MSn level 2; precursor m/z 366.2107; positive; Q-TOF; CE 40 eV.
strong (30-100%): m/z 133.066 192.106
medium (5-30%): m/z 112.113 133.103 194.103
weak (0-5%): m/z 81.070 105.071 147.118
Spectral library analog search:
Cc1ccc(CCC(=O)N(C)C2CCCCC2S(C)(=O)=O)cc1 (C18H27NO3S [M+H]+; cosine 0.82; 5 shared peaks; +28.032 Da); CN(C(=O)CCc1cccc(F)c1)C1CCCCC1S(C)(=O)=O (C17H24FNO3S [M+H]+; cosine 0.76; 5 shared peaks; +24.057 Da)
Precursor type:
[M+H]+
Which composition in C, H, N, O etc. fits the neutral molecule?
C20H31NO3S
Structure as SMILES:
CC(C)c1ccc(CCC(=O)N(C)C2CCCCC2S(C)(=O)=O)cc1
Substance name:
N-(2-methanesulfonylcyclohexyl)-N-methyl-3-[4-(propan-2-yl)phenyl]propanamide
